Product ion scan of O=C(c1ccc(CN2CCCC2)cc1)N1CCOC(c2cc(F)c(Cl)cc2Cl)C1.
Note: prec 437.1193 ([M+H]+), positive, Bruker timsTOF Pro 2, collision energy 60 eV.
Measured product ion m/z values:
Mid-size peaks [5-30%]: 89.0396 103.0555 104.0625 [C8H8+] 105.0709 130.0663 132.0815 146.0974 160.0778 176.9680 [C7H4Cl2F+] 190.9472 [C7H2Cl2FO+] 190.9833 [C8H6Cl2F+] 197.0771 212.0287 [C10H8ClFNO+] 230.0301 245.9889 [C10H7Cl2FNO+] 248.0053 [C10H9Cl2FNO+] 338.0518 [C17H15Cl2FNO+]
Big peaks [above 30% of base peak]: 90.0476 91.0554 118.0425
